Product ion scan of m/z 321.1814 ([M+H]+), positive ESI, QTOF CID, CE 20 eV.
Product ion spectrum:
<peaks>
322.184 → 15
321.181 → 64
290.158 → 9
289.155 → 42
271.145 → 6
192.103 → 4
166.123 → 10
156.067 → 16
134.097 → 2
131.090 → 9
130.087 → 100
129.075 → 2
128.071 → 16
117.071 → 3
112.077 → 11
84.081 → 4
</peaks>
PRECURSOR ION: C17H25N2O4+
FRAGMENTS: 289.155 C16H21N2O3+, 271.145 C16H19N2O2+, 166.123 C10H16NO+, 156.067 C7H10NO3+, 130.087 C6H12NO2+, 128.071 C6H10NO2+, 112.077 C6H10NO+, 84.081 C5H10N+
NEUTRAL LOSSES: CH4O (methanol) to 289.155
FORMULA: C17H24N2O4
RDBE: 7
SMILES: COCC(Cc1ccccc1)NC(=O)N1CCCC(C(=O)O)C1
